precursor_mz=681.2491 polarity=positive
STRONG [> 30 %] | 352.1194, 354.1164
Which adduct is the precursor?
[2M+Na]+
How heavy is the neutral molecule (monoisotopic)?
329.1295
Provide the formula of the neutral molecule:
C18H20ClN3O
Instrument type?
Bruker timsTOF Pro 2
Collision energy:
20 eV
CCS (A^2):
257.0
